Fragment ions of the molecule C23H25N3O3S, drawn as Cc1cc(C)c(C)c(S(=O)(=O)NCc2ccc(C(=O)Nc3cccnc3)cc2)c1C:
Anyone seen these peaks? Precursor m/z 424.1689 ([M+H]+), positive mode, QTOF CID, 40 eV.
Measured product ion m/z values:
strong (>30%): 118.0422 133.1022 [C10H13+] 211.0872 [C13H11N2O+]
medium (5-30%): 105.0707 134.0609 [C8H8NO+] 183.0924 [C12H11N2+] 210.1032 [C13H12N3+] 360.2067
weak (<5%): 90.0471 [C7H6+] 91.0548 [C7H7+] 198.0789 [C12H10N2O+] 226.0978 [C13H12N3O+]
CCS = 199.8
